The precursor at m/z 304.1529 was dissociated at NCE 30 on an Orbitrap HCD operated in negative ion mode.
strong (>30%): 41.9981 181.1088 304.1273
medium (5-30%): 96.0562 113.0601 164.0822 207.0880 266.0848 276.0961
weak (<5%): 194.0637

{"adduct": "[M-H]-", "candidate_formulas": "C13H19N7O2 (+0.5 ppm), C10H23ClF3N5 (+2.5 ppm), C8H22F3N7S (-2.5 ppm); 12 CHNOPSFCl formulas within 5 ppm", "formula": "C13H19N7O2", "smiles": "COCc1nc2n(n1)CC(NC(=O)Nc1cnn(C)c1)CC2"}
